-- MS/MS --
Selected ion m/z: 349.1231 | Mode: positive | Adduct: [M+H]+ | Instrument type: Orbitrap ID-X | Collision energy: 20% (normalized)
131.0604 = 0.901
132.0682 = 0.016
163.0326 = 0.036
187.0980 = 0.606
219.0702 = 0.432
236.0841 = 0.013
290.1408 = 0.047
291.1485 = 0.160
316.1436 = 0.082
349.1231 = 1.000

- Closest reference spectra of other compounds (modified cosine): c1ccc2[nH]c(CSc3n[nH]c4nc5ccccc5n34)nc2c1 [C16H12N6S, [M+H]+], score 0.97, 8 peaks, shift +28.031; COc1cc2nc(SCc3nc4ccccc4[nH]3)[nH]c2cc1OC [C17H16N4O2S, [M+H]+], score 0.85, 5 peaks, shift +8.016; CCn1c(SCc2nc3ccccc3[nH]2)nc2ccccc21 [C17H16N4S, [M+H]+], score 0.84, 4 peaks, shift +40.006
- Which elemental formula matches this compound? C18H16N6S
- Structure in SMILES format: CCn1c2ccccc2n2c(SCc3nc4ccccc4[nH]3)nnc12
